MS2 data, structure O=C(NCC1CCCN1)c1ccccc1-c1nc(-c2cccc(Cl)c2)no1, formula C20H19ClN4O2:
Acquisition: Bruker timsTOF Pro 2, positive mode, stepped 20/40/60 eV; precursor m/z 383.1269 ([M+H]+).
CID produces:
84.082 (104), 102.035 (71), 104.027 (47), 111.000 (120), 130.031 (215), 160.040 (30), 171.056 (30), 192.069 (22), 213.104 (137), 231.114 (42), 283.028 (663), 365.118 (84), 366.103 (258), 383.128 (999)
CCS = 184.8
